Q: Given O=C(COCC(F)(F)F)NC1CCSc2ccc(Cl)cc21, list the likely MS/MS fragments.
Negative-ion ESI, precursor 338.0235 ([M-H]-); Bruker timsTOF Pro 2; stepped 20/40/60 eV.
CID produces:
79.001(8) [C2HF2O-]
142.973(24) [C6H4ClS-]
167.968(13) [C7H3ClNS-]
169.984(72) [C7H5ClNS-]
195.999(15) [C9H7ClNS-]
198.015(13) [C9H9ClNS-]
208.000(19) [C10H7ClNS-]
238.011(10)
278.006(8) [C13H9ClNO2S-]
309.993(100) [C11H8ClF3NO2S-]
318.018(29) [C13H11ClF2NO2S-]
338.024(67) [C13H12ClF3NO2S-]
Collision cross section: 170.6
